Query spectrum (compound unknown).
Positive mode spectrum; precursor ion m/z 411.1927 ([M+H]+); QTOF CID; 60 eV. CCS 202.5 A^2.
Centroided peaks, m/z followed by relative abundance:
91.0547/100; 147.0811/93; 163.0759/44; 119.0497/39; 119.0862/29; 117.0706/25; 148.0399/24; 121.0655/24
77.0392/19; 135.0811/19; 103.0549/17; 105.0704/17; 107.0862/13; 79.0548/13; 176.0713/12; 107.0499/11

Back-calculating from [M+H]+, 411.1927 - 1.0073 yields a neutral mass of 410.1854 Da.
Neutral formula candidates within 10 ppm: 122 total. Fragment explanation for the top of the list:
C20H27FN2O6 +0.3 ppm, 100%
C16H24ClFN10 -0.9 ppm, 100%
C16H26N8O3S +1.4 ppm, 100%
C21H23FN6O2 -3.0 ppm, 100%
C23H26N2O5 +3.1 ppm, 100%
Tied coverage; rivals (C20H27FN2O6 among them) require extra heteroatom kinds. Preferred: C23H26N2O5, +3.1 ppm, RDBE 12.
Main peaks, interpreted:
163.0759 C10H11O2+, loss of C13H16N2O3
148.0399 C8H6NO2+, loss of C15H21NO3
147.0811 C10H11O+, loss of C13H16N2O4
119.0862 C9H11+, loss of C14H16N2O5
119.0497 C8H7O+, loss of C15H20N2O4
117.0706 C9H9+, loss of C14H18N2O5
91.0547 C7H7+, loss of C16H20N2O5; benzyl/tropylium
What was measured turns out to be CCOc1cc2c(cc1CNC(=O)CCCn1c(=O)oc3ccccc31)OC(C)C2, i.e. C23H26N2O5.
Stereochemical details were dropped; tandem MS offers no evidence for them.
